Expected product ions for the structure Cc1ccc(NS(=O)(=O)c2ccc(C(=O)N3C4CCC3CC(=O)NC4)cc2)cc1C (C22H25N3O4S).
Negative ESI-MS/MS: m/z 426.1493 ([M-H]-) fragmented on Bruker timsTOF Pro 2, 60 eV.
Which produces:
119.0737 14 C8H9N-
120.0817 56 C8H10N-
141.0009 5 C6H5O2S-
194.0974 10 C14H12N-
195.1053 39
196.1136 100
221.1089 17
238.1225 8
239.1193 10
259.0675 9 C14H13NO2S-
320.1775 10
362.1868 11
Collision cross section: 199.9
